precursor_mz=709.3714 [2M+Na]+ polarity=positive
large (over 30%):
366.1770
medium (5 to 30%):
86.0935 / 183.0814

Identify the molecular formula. C19H25N3O3. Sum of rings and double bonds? 9. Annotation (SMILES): C(c1nnc(C2(OC)CCOC2)o1)N1CCCc2ccc(C)c(C)c21. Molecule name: 1-{[5-(3-methoxyoxolan-3-yl)-1,3,4-oxadiazol-2-yl]methyl}-7,8-dimethyl-1,2,3,4-tetrahydroquinoline. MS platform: Bruker timsTOF Pro 2. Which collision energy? 40 eV. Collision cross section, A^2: 239.2.
